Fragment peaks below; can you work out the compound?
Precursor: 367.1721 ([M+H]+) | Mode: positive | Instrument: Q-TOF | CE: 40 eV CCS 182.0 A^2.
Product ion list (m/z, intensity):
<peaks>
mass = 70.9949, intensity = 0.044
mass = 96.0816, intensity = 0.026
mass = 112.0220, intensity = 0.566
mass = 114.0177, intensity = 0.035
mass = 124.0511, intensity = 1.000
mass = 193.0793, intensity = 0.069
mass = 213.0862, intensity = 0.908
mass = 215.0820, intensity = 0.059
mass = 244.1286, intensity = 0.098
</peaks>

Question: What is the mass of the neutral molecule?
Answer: 366.1638
Question: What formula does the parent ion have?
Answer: C16H24FN6OS+
Question: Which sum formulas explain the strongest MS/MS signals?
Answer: 244.1286 C11H19FN3S+; 213.0862 C10H14FN2S+; 193.0793 C10H13N2S+; 124.0511 C5H6N3O+; 112.0220 C5H6NS+
Question: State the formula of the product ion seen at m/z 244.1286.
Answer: C11H19FN3S+
Question: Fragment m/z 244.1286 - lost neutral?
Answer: C5H5N3O
Question: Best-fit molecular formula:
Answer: C16H23FN6OS
Question: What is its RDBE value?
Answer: 8
Question: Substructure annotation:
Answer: amide; tertiary amine; aniline nitrogen; pyrrolidine; pyrazole; thiazole
Question: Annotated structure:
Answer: c1(N)c(C(=O)N(C)CC2CC(F)CN2Cc2csc(C)n2)cnn1C
